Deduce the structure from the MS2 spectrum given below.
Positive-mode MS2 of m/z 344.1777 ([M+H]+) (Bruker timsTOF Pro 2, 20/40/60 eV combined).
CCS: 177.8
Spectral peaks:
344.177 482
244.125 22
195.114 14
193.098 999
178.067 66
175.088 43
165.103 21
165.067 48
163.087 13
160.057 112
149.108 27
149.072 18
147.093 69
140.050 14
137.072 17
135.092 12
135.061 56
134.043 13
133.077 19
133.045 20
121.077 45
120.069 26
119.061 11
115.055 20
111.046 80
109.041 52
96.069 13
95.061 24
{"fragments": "193.098 C10H13N2O2+; 178.067 C10H9FNO+; 160.057 C10H7FN+; 135.061 C9H8F+; 111.046 C6H7O2+", "formula": "C19H22FN3O2", "rdbe": "10", "groups": "amide; benzene ring; imidazole; aryl fluoride", "smiles": "Cn1ccnc1C1OCCCC1C(=O)N1CCc2cc(F)ccc2C1"}
